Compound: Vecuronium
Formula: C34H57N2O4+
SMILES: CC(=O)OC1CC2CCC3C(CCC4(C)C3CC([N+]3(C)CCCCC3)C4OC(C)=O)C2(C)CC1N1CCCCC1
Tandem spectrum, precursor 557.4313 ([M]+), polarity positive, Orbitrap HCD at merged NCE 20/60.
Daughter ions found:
s (30-100%): 100.112 [C6H14N+]
m (5-30%): 84.081 [C5H10N+] / 86.096 [C5H12N+] / 98.096 [C6H12N+] / 124.112 [C8H14N+] / 338.285 [C24H36N+] / 356.296 [C24H38NO+] / 557.433 [C34H57N2O4+]
